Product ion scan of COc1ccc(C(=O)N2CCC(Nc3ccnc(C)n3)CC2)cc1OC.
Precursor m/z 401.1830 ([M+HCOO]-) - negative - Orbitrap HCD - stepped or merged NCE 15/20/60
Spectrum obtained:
        mz      Abund
   44.9977        100
   61.9878         96
  108.0563          9
  134.0719          3
  355.1777         23
